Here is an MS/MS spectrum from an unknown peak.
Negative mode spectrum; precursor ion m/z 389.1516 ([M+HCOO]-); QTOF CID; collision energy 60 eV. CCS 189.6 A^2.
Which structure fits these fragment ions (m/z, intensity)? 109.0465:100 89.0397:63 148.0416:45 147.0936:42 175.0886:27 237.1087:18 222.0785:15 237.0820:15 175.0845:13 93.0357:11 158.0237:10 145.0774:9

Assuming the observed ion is [M+HCOO]-, M is 389.1516 - 44.9982 = 344.1534 Da.
10 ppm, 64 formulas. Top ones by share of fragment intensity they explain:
C19H21FN2O3 -0.6 ppm, 100%
C14H22ClFN6O +1.8 ppm, 96%
C13H22FN6O2P +2.3 ppm, 96%
C12H18F2N8O2 +3.8 ppm, 96%
Formula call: C19H21FN2O3 | -0.6 ppm | RDBE 10
Explaining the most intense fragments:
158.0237 C9H4NO2-, loss of C11H18FNO3
145.0774 C9H9N2-, loss of C11H13FO5
109.0465 C7H6F-, loss of C13H16N2O5
89.0397 C7H5-, loss of C13H17FN2O5
Answer: N-({3-[(ethylcarbamoyl)methoxy]phenyl}methyl)-2-fluoro-5-methylbenzamide; C19H21FN2O3; c1ccc(CNC(=O)c2cc(C)ccc2F)cc1OCC(=O)NCC
